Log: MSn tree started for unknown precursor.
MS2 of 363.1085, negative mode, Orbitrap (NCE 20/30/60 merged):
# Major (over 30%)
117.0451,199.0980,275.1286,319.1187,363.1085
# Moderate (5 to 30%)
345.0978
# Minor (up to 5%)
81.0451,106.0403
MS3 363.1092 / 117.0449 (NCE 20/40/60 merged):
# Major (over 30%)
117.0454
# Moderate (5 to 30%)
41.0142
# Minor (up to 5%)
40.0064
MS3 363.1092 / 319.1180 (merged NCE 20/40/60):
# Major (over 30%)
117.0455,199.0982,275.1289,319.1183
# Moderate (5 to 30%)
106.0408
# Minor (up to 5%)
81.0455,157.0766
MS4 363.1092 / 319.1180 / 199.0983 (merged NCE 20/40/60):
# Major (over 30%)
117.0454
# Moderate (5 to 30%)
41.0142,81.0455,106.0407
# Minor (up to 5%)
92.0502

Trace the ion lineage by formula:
C19H15N4O4-, minus CO2 gives C18H15N4O2-, minus C7H4O2 gives C11H11N4-
Adduct: [M-H]-
Formula: C19H16N4O4
Smiles: Cc1cc(Nc2ccccc2C(=O)O)nc(Nc2cccc(C(=O)O)c2)n1
